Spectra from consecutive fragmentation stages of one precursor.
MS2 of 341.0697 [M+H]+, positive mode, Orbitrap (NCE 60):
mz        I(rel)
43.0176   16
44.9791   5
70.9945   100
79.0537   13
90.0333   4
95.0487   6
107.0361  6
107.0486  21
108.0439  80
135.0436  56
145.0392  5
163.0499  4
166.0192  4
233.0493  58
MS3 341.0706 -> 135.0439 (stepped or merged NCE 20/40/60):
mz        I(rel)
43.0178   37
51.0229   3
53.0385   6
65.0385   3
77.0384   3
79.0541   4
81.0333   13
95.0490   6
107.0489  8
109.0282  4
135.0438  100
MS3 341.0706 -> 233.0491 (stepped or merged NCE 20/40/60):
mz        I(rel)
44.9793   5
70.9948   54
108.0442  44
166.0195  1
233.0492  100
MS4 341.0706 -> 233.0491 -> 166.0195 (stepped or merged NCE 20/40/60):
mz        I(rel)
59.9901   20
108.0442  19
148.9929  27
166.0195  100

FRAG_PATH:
C16H13N4O3S+ -(C8H6N4OS)-> C8H7O2+
C16H13N4O3S+ -(C6H4O2)-> C10H9N4OS+
FORMULA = C16H12N4O3S
SMILES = Cc1occc1-c1nnc2sc(C3COc4ccccc4O3)nn12
